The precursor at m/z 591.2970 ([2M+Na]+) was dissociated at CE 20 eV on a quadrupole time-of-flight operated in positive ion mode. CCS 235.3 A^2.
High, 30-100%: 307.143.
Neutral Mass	284.1536
Formula	C14H21FN2O3
Fragments	307.143 C14H21FN2NaO3+
